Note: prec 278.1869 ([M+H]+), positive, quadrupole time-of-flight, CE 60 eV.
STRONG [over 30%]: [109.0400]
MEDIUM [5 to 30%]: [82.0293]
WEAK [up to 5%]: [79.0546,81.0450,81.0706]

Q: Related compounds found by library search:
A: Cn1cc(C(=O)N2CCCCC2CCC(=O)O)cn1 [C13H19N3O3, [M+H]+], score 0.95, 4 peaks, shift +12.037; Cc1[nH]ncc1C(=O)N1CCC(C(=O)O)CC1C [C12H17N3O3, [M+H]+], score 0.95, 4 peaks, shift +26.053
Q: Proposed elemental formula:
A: C15H23N3O2
Q: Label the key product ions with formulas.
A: 109.0400 C5H5N2O+, 79.0546 C6H7+
Q: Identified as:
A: 7,7-dimethyl-9-(1-methyl-1H-pyrazole-4-carbonyl)-6-oxa-9-azaspiro[4.5]decane
Q: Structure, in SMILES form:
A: Cn1cc(C(=O)N2CC(C)(C)OC3(CCCC3)C2)cn1
